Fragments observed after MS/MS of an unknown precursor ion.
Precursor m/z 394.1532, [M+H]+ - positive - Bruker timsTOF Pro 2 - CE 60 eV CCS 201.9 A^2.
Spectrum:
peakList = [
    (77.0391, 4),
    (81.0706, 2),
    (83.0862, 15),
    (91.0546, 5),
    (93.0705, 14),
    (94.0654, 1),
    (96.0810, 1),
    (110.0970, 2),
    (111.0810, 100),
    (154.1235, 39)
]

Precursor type [M+H]+; M(neutral) = 394.1532 - 1.0073 = 393.1459 Da.
formula_candidates=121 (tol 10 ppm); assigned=C19H24ClN3O4; error=+1.0 ppm; rdbe=9
Fragment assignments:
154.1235 C9H16NO+, loss of C10H9ClN2O3
111.0810 C7H11O+, loss of C12H14ClN3O3
93.0705 C7H9+, loss of C12H16ClN3O4
91.0546 C7H7+, loss of C12H18ClN3O4
83.0862 C6H11+, loss of C13H14ClN3O4
77.0391 C6H5+, loss of C13H20ClN3O4; phenyl
Fragment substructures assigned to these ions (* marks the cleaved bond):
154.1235 *CN1CCC2(CCCOC2)C1
Structure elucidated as COc1cc(-c2noc(CN3CCC4(CCCOC4)C3)n2)cc(Cl)c1OC; its formula is C19H24ClN3O4.
